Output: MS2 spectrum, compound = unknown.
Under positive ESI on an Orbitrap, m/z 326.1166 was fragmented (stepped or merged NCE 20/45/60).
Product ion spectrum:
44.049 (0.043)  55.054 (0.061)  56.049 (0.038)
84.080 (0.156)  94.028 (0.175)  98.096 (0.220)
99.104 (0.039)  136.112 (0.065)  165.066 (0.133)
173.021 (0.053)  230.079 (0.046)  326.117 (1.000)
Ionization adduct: [M+H]+
Neutral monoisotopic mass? 325.1096
Identify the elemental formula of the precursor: C14H20N3O4S+
Which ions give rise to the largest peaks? 165.066 C8H9N2O2+, 98.096 C6H12N+, 84.080 C5H10N+
Identify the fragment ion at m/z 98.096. C6H12N+
How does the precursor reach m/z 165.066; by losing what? C6H11NO2S
Characteristic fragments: 84.080 = tetrahydropyridinium (piperidine type)
Anyone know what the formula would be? C14H19N3O4S
How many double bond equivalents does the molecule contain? 7
What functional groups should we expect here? sulfonamide; piperidine; furan
Structure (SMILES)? CCc1nnc(-c2ccc(S(=O)(=O)N3CCCC(C)C3)o2)o1
Any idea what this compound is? 1-{[5-(5-ETHYL-1,3,4-OXADIAZOL-2-YL)FURAN-2-YL]SULFONYL}-3-METHYLPIPERIDINE
